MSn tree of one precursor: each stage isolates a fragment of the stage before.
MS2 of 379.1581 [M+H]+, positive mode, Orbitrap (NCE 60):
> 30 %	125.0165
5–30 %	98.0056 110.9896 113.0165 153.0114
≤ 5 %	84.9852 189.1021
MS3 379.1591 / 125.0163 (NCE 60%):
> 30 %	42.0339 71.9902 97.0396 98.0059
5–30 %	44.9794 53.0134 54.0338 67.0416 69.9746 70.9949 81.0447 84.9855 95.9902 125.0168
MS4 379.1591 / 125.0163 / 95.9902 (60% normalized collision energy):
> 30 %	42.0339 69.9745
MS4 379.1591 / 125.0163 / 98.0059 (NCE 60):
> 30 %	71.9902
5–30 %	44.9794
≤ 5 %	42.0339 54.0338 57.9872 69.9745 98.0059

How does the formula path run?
C21H23N4OS+, minus C16H18N2O gives C5H5N2S+, minus CH3N gives C4H2NS+
C21H23N4OS+, minus C16H18N2O gives C5H5N2S+, minus CHN gives C4H4NS+
{"formula": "C21H22N4OS", "smiles": "N#Cc1c2c(c3c(c1NC(=O)CSc1ncccn1)CCCC3)CCCC2"}
